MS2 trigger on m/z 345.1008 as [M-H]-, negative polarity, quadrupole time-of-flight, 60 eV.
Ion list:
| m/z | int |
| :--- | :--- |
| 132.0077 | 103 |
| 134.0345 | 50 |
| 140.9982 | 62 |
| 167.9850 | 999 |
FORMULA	C18H19ClN2O3
FRAGMENTS	167.9850 C7H3ClNO2-, 132.0077 C7H2NO2-
GROUPS	amide; benzene ring; pyridine; aryl chloride
NAME	N-{3-chloro-4-[(pyridin-3-yl)methoxy]phenyl}oxane-3-carboxamide
SMILES	O=C(Nc1ccc(OCc2cccnc2)c(Cl)c1)C1CCCOC1
